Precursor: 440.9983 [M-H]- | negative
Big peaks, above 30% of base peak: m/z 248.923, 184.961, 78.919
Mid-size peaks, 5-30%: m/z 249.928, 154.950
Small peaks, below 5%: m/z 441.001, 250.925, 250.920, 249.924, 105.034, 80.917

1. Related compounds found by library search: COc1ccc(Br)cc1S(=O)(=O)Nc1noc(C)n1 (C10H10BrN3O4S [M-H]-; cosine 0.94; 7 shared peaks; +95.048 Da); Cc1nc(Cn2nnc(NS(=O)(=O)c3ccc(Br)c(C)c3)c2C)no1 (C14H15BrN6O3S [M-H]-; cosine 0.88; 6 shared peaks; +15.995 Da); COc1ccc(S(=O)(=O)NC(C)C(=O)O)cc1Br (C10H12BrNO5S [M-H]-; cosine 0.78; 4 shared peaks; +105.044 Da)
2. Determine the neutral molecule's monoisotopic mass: 442.0059
3. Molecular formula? C14H15BrN6O4S
4. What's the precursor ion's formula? C14H14BrN6O4S-
5. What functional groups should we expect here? methoxy, sulfonamide, benzene ring, aryl bromide
6. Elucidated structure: c1(S(=O)(=O)Nc2nnn(Cc3noc(C)n3)c2C)cc(Br)ccc1OC
7. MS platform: Bruker timsTOF Pro 2
8. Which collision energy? stepped 20/40/60 eV
9. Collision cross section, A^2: 188.8
